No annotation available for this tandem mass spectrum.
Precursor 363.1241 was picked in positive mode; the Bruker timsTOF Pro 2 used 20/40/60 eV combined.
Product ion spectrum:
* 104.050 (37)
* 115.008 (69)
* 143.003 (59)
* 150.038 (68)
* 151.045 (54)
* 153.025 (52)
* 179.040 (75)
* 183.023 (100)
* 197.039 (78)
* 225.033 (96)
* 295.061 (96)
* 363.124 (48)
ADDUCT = [M+H]+
NEUTRAL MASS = 362.1161
FORMULA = C15H18N6O3S
SMILES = Cc1ccc(NC(=O)CSc2nnnn2C2CCCC2)cc1[N+](=O)[O-]
